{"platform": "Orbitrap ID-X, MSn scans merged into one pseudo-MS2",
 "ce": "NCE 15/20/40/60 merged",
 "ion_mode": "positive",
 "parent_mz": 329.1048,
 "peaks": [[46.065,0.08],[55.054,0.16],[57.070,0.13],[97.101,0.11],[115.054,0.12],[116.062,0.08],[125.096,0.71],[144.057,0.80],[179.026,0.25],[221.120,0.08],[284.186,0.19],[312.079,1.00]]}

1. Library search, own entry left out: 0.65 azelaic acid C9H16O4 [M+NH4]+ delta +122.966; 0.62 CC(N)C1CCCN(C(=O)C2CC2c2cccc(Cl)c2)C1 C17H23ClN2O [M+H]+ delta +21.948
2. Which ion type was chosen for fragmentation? [M+H]+
3. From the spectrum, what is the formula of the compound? C18H17ClN2O2
4. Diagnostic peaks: 57.070 = butyl cation
5. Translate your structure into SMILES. Cc1ccc(NC(=O)C2CC2c2ccc(Cl)cc2)cc1C(N)=O
